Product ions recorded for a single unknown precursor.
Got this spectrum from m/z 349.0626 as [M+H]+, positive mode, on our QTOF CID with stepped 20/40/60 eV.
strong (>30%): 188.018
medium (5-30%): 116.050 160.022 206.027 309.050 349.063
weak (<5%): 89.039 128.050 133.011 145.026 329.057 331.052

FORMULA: C17H11F3N2OS
SMILES: O=C(Nc1ccccc1C(F)(F)F)c1csc(-c2ccccc2)n1
